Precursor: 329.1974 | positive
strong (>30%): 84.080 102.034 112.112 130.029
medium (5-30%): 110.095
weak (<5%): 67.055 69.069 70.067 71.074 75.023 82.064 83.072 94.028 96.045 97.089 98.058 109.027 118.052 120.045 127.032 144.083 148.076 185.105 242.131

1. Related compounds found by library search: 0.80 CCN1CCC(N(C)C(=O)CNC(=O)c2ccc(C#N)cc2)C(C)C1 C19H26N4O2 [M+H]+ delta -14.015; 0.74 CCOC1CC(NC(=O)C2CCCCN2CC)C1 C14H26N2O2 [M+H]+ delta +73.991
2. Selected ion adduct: [M+H]+
3. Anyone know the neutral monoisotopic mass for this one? 328.1899
4. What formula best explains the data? C18H24N4O2
5. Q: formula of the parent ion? C18H25N4O2+
6. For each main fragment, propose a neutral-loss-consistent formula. 130.029 C8H4NO+; 112.112 C7H14N+; 110.095 C7H12N+; 102.034 C7H4N+; 84.080 C5H10N+
7. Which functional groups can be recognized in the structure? amide, tertiary amine, nitrile, benzene ring, piperidine
8. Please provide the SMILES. N#Cc1ccc(C(=O)NCC(=O)N(C)C2CCN(CC)CC2)cc1
9. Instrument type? Bruker timsTOF Pro 2
10. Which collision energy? 60 eV
11. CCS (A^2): 180.5
